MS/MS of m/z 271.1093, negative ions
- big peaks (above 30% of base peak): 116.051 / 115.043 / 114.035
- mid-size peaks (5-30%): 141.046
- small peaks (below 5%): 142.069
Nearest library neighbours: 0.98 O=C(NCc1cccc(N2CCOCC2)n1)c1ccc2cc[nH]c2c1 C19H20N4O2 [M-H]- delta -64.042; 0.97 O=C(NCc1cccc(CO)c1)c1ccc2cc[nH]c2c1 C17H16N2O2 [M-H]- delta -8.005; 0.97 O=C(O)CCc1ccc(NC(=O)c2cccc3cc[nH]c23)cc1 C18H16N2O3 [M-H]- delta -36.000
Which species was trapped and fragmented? [M-H]-
What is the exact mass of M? 272.1161
Candidate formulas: C8H16N8OS (-0.7 ppm), C15H16N2O3 (+1.8 ppm), C12H20ClF3O (+4.0 ppm), C10H17ClN6O (+4.9 ppm), C10H16F4N2O2 (+6.6 ppm); 28 CHNOPSFCl formulas within 10 ppm
State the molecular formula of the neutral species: C15H16N2O3
Annotate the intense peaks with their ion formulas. 141.046 C9H5N2-; 116.051 C8H6N-; 115.043 C8H5N-; 114.035 C8H4N-
Propose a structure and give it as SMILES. O=C(O)C1CCN(C(=O)c2cccc3cc[nH]c23)CC1
Identify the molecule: 1-(1H-indole-7-carbonyl)piperidine-4-carboxylic acid
Which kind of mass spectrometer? Bruker timsTOF Pro 2
CE: 60 eV
Collision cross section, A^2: 161.5
